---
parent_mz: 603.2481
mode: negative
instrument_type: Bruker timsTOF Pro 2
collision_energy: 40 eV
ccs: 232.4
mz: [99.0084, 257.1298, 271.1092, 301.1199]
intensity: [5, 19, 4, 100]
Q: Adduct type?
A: [2M-H]-
Q: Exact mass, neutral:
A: 302.1267
Q: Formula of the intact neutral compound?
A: C16H18N2O4
Q: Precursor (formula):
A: C32H35N4O8-
Q: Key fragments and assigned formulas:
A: 301.1199 C16H17N2O4-; 271.1092 C15H15N2O3-; 257.1298 C15H17N2O2-; 99.0084 C4H3O3-
Q: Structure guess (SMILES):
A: c1(N2CC(C(=O)O)CC2=O)cccc(N2CCCCC2=O)c1
